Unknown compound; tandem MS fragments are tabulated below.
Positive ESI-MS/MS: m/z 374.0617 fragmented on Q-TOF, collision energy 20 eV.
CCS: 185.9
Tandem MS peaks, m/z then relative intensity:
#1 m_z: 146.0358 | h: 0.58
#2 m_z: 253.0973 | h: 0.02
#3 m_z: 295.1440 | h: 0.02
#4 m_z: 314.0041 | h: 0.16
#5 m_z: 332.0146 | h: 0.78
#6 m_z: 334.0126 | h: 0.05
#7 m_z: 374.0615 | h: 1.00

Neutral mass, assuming [M+H]+: 374.0617 - 1.0073 = 373.0544 Da.
Allowing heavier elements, C16H16BrN5O fits at +1.6 ppm (RDBE 11).
Going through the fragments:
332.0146 C13H11BrN5O+, loss of propene (C3H6)
314.0041 C13H9BrN5+, loss of C3H8O
146.0358 C7H4N3O+, loss of C9H13BrN2
Likely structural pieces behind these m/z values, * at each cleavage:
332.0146 *Nc1ccc(Br)cc1NC(=O)c1ccc2nncn2c1
146.0358 *C(=O)c1ccc2nncn2c1
We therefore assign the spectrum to CC(C)Nc1ccc(Br)cc1NC(=O)c1ccc2nncn2c1, a compound of formula C16H16BrN5O.
